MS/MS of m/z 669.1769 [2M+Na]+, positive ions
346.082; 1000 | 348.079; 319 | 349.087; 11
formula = C16H18ClNO4
instrument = Bruker timsTOF Pro 2
collision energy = 20 eV
ccs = 261.4
